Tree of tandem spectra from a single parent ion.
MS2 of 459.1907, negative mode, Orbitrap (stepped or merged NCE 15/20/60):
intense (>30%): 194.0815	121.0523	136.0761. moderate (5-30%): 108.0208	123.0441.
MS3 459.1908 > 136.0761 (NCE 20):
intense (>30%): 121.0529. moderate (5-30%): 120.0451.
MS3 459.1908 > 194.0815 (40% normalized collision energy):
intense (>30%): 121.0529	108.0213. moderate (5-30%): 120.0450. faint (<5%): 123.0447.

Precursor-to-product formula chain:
C27H27N2O5- -(C19H17NO4)-> C8H10NO-
C27H27N2O5- -(C17H15NO2)-> C10H12NO3-
What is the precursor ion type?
[M+HCOO]-
Neutral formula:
C26H26N2O3
Tentative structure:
COc1ccc(OCC(=O)N(C)C(c2ccc(C)cc2)c2c[nH]c3ccccc23)cc1
